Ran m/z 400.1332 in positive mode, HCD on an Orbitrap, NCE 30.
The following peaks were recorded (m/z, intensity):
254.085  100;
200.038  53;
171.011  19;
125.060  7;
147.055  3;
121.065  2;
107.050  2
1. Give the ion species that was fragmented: [M+H]+
2. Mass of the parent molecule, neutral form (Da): 399.1253
3. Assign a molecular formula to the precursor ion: C20H22N3O4S+
4. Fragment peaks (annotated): 254.085 C12H16NO3S+; 200.038 C8H10NO3S+; 171.011 C7H7O3S+; 147.055 C8H7N2O+
5. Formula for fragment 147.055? C8H7N2O+
6. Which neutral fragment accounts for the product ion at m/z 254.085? C8H6N2O
7. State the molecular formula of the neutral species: C20H21N3O4S
8. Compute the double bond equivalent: 12
9. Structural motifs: methoxy; sulfonamide; benzene ring; piperidine; pyrimidine
10. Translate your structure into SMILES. COc1cccc(S(=O)(=O)N2CCCC(n3cnc4ccccc4c3=O)C2)c1
